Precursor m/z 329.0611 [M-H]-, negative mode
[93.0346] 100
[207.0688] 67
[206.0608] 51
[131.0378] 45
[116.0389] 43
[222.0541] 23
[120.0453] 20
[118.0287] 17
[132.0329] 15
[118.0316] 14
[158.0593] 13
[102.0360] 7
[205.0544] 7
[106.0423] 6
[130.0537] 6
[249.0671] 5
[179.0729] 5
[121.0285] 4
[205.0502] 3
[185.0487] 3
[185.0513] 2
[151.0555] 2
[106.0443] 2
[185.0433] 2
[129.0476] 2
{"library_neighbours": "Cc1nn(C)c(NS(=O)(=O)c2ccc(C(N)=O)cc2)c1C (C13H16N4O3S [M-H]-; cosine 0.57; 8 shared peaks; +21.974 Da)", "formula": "C16H14N2O4S", "precursor_ion": "C16H13N2O4S-", "fragments": "116.0389 C7H4N2-, 106.0423 C7H6O-, 93.0346 C6H5O-", "groups": "sulfone, phenol, benzene ring", "smiles": "CS(=O)(=O)c1ccc(-c2noc(Cc3cccc(O)c3)n2)cc1", "instrument": "Bruker timsTOF Pro 2", "collision_energy": "60 eV", "ccs": "180.1"}
